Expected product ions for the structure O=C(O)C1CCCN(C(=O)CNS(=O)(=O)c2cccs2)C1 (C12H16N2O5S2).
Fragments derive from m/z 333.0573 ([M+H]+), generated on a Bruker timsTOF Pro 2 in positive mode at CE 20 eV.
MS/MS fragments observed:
> 30 %: m/z 249.0549 333.0579 315.0472
5–30 %: m/z 152.0714 151.0873 169.0980 287.0525 130.0870
Collision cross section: 168.3
